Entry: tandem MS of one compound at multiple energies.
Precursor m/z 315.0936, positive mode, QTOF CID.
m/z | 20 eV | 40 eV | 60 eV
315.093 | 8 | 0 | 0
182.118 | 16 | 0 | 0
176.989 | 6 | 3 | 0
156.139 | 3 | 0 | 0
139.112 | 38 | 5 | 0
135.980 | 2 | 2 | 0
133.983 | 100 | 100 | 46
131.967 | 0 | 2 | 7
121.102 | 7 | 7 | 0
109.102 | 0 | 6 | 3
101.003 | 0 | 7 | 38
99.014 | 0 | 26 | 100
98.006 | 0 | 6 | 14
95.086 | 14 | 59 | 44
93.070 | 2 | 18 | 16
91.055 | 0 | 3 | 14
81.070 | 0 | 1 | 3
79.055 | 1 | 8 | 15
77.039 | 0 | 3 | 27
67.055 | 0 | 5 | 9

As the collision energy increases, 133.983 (C4H5ClNS+) gives way to 99.014 (C4H5NS+) as the dominant ion.
ADDUCT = [M+H]+
FORMULA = C14H19ClN2O2S
SMILES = C1CC2(CCCC2NC(=O)Nc2ccsc2Cl)CCO1
